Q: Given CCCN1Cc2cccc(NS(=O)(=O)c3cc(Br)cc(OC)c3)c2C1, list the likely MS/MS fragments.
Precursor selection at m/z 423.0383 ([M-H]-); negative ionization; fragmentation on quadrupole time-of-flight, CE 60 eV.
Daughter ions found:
intense | 78.9197 [Br-]	169.9374 [C6H3BrO-]
moderate | 248.9249 [C7H6BrO3S-]	169.9418	234.9042
faint | 175.1256 [C11H15N2-]	130.0528	131.0605 [C8H7N2-]
